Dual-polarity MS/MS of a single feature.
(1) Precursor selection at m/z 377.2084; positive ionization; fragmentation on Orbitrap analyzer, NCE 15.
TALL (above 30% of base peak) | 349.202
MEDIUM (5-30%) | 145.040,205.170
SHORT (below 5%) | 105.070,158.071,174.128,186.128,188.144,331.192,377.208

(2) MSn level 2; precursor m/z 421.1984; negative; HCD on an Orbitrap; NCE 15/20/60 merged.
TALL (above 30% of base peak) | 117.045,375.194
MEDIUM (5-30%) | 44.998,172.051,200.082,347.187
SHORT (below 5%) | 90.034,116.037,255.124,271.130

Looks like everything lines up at 376.2011 from 377.2084 as [M+H]+; 376.2002 from 421.1984 as [M+HCOO]- neutral.
Q: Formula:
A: C21H24N6O
Q: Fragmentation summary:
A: from the [M+HCOO]- precursor, 375.194 C21H23N6O-
Q: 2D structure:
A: n1(-c2ccc(C(=O)NCC3CCN(CCc4ccccc4)C3)cc2)cnnn1
